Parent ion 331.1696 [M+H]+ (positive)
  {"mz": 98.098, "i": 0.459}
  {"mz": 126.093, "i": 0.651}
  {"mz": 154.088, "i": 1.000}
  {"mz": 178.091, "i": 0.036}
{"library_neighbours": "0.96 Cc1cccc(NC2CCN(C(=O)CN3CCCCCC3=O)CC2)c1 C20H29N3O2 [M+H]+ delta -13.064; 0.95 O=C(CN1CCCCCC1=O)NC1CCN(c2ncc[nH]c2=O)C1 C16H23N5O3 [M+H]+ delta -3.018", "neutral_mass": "330.1613", "formula": "C15H26N2O4S", "precursor_ion": "C15H27N2O4S+", "smiles": "CS(=O)(=O)CC1CCCN(C(=O)CN2CCCCCC2=O)C1", "instrument": "Bruker timsTOF Pro 2", "collision_energy": "stepped 20/40/60 eV", "ccs": "171.6"}
